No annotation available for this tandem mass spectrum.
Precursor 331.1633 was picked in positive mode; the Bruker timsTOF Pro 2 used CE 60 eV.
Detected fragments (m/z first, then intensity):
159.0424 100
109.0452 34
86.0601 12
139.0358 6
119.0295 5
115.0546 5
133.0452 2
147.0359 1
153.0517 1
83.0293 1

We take [M+H]+, so the intact neutral weighs 331.1633 - 1.0073 = 330.1560 Da.
Of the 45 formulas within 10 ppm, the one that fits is C16H21F3N2O2 (+1.5 ppm, RDBE 6).
Main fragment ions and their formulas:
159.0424 C8H6F3+, loss of C8H16N2O2
139.0358 C8H5F2+, loss of C8H17FN2O2
109.0452 C7H6F+, loss of C9H16F2N2O2
86.0601 C4H8NO+, loss of C12H14F3NO
Explained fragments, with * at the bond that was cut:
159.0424 *C(*)c1cccc(C(F)(F)F)c1
86.0601 *C1CNCCO1
Assigned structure CCCC(NC(=O)C1CNCCO1)c1cccc(C(F)(F)F)c1; molecular formula C16H21F3N2O2.
